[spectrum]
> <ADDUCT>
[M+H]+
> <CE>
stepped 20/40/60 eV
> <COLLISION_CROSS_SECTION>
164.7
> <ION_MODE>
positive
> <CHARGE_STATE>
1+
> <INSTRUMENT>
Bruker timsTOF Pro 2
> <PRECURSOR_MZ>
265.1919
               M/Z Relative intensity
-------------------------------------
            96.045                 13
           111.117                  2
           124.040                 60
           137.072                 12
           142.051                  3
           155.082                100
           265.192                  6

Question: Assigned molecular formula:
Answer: C15H24N2O2
Question: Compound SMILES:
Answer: CCc1nc(C(=O)N(C)C2CCC(CC)CC2)co1
Question: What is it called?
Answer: 2-ethyl-N-(4-ethylcyclohexyl)-N-methyl-1,3-oxazole-4-carboxamide
